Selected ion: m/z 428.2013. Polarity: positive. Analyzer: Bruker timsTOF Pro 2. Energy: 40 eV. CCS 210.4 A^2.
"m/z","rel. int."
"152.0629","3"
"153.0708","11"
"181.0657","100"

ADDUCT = [M+H]+
CANDIDATE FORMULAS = C23H29N3O3S (+2.5 ppm), C20H33N3O3S2 (-5.4 ppm), C18H27F2N7OS (-6.0 ppm), C20H30ClF4NO2 (+9.1 ppm); 120 CHNOPSFCl formulas within 10 ppm
FORMULA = C23H29N3O3S
PRECURSOR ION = C23H30N3O3S+
FRAGMENTS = 181.0657 C13H9O+, 153.0708 C12H9+, 152.0629 C12H8+
GROUPS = amide; sulfonamide; benzene ring; piperazine
SMILES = O=C(c1ccc(-c2ccccc2)cc1)N1CCN(S(=O)(=O)N2CCCCCC2)CC1
